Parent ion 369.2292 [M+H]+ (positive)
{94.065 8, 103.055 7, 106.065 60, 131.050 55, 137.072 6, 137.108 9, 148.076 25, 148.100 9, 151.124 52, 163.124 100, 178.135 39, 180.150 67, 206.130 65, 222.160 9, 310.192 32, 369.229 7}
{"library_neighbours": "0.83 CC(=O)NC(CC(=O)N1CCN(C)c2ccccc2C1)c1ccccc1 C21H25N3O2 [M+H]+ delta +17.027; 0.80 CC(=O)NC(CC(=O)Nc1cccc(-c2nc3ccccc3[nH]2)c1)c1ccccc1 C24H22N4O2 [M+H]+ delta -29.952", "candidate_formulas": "C21H28N4O2 (+1.9 ppm), C20H33ClN2O2 (-3.1 ppm), C17H36O6S (-3.6 ppm); 41 CHNOPSFCl formulas within 10 ppm", "formula": "C21H28N4O2", "groups": "amide; benzene ring; imidazole", "smiles": "N1(C(=O)CC(NC(C)=O)c2ccccc2)CCc2c(nc(C(C)C)n2C)C1", "name": "N-{3-[1-methyl-2-(propan-2-yl)-1H,4H,5H,6H,7H-imidazo[4,5-c]pyridin-5-yl]-3-oxo-1-phenylpropyl}acetamide", "instrument": "Bruker timsTOF Pro 2", "collision_energy": "40 eV", "ccs": "186.6"}
